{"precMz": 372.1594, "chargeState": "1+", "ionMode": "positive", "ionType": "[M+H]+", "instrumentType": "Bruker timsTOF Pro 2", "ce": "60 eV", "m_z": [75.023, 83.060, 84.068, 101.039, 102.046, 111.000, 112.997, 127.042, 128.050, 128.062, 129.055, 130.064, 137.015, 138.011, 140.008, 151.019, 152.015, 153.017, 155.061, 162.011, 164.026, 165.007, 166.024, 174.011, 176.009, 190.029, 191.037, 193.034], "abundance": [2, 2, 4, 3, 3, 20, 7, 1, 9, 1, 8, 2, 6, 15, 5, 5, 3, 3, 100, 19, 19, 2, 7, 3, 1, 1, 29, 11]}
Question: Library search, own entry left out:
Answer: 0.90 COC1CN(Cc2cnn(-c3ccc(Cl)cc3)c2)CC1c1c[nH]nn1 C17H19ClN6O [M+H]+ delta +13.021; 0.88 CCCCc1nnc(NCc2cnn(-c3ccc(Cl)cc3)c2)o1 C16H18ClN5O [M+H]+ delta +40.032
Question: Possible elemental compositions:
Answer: C16H31ClFNOS2 (+0.4 ppm), C19H22ClN5O (+2.3 ppm), C13H23F6NO4 (-2.7 ppm), C13H29N3O5S2 (-7.4 ppm), C12H21N9O3S (+8.9 ppm); 77 CHNOPSFCl formulas within 10 ppm
Question: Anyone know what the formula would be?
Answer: C19H22ClN5O
Question: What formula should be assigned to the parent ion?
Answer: C19H23ClN5O+
Question: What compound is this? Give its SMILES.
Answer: Cc1cc(CN2CCN(Cc3cnn(-c4ccc(Cl)cc4)c3)CC2)no1
